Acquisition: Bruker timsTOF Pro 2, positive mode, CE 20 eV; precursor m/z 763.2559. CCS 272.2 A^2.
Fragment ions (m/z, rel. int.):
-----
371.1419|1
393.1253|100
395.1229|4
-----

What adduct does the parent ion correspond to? [2M+Na]+. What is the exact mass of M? 370.1351. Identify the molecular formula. C20H22N2O3S. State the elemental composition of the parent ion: C40H44N4NaO6S2+. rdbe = 11.
